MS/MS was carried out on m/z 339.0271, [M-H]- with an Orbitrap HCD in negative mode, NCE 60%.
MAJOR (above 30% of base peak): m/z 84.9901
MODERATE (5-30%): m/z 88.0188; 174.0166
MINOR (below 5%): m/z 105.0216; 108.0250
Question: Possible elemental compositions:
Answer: C11H11F3N2O5S (+0.9 ppm), C19H7F3O3 (-1.0 ppm), C10H10ClN8O2P (-2.7 ppm), C16H17ClO2S2 (-4.3 ppm), C17H7ClF2N4 (+4.8 ppm); 68 CHNOPSFCl formulas within 5 ppm
Question: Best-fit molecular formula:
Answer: C11H11F3N2O5S
Question: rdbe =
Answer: 6
Question: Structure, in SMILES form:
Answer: O=C(O)c1ccc(OC(F)(F)F)c(NS(=O)(=O)N2CCC2)c1
